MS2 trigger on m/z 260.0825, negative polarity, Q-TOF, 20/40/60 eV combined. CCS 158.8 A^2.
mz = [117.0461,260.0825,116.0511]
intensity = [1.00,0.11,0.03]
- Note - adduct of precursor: [M-H]-
- What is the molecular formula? C16H11N3O
- Which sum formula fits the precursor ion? C16H10N3O-
- Assign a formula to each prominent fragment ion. 117.0461 C7H5N2-, 116.0511 C8H6N-
- Any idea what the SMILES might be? c1ccc(C#N)c(NC(=O)c2c[nH]c3ccccc23)c1
